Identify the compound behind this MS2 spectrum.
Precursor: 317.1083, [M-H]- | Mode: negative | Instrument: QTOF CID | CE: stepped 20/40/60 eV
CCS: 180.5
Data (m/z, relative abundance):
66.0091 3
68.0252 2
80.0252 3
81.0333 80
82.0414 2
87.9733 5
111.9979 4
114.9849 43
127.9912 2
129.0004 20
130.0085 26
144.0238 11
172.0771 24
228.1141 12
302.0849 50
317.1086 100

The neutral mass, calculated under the [M-H]- assumption, is 317.1083 + 1.0073 = 318.1156 Da.
Q: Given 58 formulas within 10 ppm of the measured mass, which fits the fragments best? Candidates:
C15H18N4O2S +1.7 ppm, 100%
C12H19FN4O3S -1.9 ppm, 100%
C13H20FN2O4P +3.5 ppm, 99%
C10H18F4N4OS +5.8 ppm, 100%
Fragment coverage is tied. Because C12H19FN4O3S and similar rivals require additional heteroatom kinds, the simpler C15H18N4O2S is chosen (+1.7 ppm; RDBE 9).
Candidate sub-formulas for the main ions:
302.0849 C14H14N4O2S-, loss of a methyl radical (CH3)
172.0771 C11H10NO-, loss of C4H7N3OS
144.0238 C4H6N3OS-, loss of C11H11NO
130.0085 C3H4N3OS-, loss of C12H13NO
81.0333 C5H5O-, loss of C10H12N4OS
Here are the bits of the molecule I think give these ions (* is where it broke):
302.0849 *S(=O)c1nncn1CC(=O)NC(c1ccccc1)C1CC1
172.0771 *C(=O)NC(c1ccccc1)C1CC1
144.0238 *Cn1cnnc1S(C)=O
130.0085 *n1cnnc1S(C)=O
Answer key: N-[cyclopropyl(phenyl)methyl]-2-(3-methanesulfinyl-4H-1,2,4-triazol-4-yl)acetamide (C15H18N4O2S); SMILES CS(=O)c1nncn1CC(=O)NC(c1ccccc1)C1CC1
